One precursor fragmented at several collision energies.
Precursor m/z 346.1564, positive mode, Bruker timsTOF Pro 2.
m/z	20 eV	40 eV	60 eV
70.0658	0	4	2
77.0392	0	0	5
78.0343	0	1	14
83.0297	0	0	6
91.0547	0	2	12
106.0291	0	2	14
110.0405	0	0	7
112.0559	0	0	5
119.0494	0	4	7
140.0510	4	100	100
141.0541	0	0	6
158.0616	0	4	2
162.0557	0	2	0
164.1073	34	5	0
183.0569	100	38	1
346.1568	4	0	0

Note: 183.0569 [C8H8FN2O2+] is the top peak at low CE, replaced by 140.0510 [C7H7FNO+] once the energy is high.
Q: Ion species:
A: [M+H]+
Q: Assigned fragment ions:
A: 183.0569 C8H8FN2O2+, 164.1073 C10H14NO+, 140.0510 C7H7FNO+, 106.0291 C6H4NO+, 91.0547 C7H7+, 78.0343 C5H4N+
Q: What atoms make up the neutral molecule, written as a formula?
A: C18H20FN3O3
Q: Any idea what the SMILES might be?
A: COc1ccnc(CNC(=O)N2CCC(Oc3ccccc3)C2)c1F
Q: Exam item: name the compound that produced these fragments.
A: (3S)-N-[(3-fluoro-4-methoxypyridin-2-yl)methyl]-3-phenoxypyrrolidine-1-carboxamide
